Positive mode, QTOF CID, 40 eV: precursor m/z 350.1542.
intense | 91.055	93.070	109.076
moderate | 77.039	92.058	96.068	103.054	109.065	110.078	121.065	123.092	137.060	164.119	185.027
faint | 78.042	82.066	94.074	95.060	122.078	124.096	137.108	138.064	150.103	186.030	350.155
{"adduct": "[M+H]+", "neutral_mass": "349.1460", "precursor_ion": "C17H24N3O3S+", "fragments": "185.027 C8H9O3S+, 109.076 C6H9N2+, 93.070 C7H9+, 91.055 C7H7+, 77.039 C6H5+", "diagnostic_ions": "77.039 = phenyl", "formula": "C17H23N3O3S", "smiles": "COc1ccc(C)cc1S(=O)(=O)N1CCC(c2ccnn2C)CC1"}
